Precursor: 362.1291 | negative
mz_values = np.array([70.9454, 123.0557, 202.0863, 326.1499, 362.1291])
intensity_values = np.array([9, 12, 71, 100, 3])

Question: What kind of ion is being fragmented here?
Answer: [M+Cl]-
Question: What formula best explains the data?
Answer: C18H21N3O3
Question: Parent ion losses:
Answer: ClH (hydrogen chloride) to 326.1499
Question: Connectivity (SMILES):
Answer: CC(=NNC(=O)CCC(=O)Nc1ccc(C)c(C)c1)c1ccco1
Question: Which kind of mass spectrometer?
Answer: Orbitrap ID-X
Question: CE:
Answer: NCE 15%
